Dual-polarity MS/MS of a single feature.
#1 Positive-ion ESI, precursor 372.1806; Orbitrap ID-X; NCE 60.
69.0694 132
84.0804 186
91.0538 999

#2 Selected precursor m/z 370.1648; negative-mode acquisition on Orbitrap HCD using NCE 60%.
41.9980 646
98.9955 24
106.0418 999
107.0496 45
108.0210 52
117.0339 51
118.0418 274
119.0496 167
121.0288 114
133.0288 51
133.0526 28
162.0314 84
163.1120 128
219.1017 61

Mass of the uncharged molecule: 371.1733 from 372.1806 as [M+H]+, 371.1721 from 370.1648 as [M-H]-.
Give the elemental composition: C21H25NO5
Top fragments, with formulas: from the [M-H]- precursor, 163.1120 C11H15O-, 119.0496 C8H7O-, 118.0418 C8H6O-, 106.0418 C7H6O-, 41.9980 CNO-
SMILES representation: c1cc(CC(NC(=O)OCc2ccccc2)C(=O)O)ccc1OC(C)(C)C
Common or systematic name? Z-TYR(TBU)-OH
